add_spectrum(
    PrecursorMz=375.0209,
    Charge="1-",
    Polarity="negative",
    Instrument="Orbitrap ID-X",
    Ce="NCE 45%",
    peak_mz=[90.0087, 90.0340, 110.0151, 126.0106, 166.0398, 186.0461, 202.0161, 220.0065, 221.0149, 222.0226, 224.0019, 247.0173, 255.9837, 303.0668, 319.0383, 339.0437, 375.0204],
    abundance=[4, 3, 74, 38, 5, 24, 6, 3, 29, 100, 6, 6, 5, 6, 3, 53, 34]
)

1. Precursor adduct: [M-H]-
2. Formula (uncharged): C17H11Cl2FN4O
3. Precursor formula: C17H10Cl2FN4O-
4. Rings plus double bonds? 13
5. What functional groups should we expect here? amide; aniline nitrogen; benzene ring; pyrimidine; aryl fluoride; aryl chloride
6. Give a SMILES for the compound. O=C(Nc1ccccc1Cl)c1ccc(Nc2nc(Cl)ncc2F)cc1
